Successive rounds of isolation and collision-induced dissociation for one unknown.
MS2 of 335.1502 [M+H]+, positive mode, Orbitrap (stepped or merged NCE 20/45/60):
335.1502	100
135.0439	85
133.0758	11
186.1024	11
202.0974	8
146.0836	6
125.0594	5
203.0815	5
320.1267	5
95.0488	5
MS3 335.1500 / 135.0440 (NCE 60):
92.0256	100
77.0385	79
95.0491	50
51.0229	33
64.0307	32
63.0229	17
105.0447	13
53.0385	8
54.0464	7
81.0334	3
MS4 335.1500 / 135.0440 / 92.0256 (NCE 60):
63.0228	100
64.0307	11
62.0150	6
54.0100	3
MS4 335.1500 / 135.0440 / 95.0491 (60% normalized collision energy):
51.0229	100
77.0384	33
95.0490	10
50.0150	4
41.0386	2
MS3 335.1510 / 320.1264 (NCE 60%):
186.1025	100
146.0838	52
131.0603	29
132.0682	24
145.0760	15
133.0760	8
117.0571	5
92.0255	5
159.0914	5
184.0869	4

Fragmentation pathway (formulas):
C19H19N4O2+, minus CH3 gives C18H16N4O2+
- Molecular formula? C19H18N4O2
- Structural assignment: COc1ccc(-c2nc(CCn3c(C)nc4ccccc43)no2)cc1
